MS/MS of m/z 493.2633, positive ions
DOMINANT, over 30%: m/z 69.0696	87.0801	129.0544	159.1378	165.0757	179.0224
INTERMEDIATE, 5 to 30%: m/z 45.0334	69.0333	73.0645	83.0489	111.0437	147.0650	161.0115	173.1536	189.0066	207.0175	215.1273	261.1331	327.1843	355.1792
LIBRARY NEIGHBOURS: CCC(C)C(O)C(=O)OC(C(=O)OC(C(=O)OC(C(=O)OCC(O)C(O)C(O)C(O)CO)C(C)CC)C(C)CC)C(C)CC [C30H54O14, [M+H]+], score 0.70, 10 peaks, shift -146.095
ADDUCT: [M+H-H2O]+
NEUTRAL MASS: 510.2676
FORMULA: C23H42O12
CLASS: Organic acids and derivatives > Peptidomimetics > Depsipeptides
SMILES: C(O)(COC(=O)C(OC(=O)C(OC(=O)C(O)C(C)CC)C(C)C)C(C)CC)C(O)C(O)C(O)CO
INSTRUMENT: Orbitrap ID-X
COLLISION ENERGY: NCE 30%
